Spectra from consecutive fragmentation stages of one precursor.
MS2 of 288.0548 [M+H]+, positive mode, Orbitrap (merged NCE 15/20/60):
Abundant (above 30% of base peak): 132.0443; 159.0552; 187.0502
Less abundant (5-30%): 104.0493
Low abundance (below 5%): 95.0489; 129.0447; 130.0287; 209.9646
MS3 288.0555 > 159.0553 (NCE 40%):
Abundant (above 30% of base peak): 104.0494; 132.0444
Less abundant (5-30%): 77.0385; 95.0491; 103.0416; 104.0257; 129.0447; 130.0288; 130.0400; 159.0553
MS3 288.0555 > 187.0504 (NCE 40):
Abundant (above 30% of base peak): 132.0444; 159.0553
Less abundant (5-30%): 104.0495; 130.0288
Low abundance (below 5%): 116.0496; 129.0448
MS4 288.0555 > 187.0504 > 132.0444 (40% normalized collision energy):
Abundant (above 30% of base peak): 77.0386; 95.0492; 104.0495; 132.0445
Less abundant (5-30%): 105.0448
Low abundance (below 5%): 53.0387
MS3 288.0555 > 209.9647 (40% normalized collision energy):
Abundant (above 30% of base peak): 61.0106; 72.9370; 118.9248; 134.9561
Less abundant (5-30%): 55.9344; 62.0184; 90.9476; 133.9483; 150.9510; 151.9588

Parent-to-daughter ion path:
C12H10N5O2S+ -(C3H3N3OS)-> C9H7N2O+
C12H10N5O2S+ -(C2H3N3S)-> C10H7N2O2+ -(C2HNO)-> C8H6NO+
formula	C12H9N5O2S
smiles	O=C(Cn1ncc2ccccc2c1=O)Nc1nncs1
